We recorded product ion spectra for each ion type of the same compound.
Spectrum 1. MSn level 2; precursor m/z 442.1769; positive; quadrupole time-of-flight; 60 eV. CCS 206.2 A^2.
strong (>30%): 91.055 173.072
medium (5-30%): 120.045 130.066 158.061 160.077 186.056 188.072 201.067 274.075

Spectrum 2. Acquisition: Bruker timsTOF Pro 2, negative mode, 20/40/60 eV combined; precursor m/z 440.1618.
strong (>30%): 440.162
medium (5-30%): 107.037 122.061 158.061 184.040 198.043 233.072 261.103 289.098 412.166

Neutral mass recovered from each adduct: 441.1696 from 442.1769 as [M+H]+; 441.1691 from 440.1618 as [M-H]-.
- what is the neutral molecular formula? C26H23N3O4
- Assign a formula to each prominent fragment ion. from the [M+H]+ precursor, 201.067 C11H9N2O2+, 188.072 C11H10NO2+, 173.072 C10H9N2O+, 160.077 C10H10NO+, 91.055 C7H7+
- Tentative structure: N12C(=O)CCC1(C(=O)Nc1cccc(OC)c1)N(Cc1ccccc1)C(=O)c1ccccc12
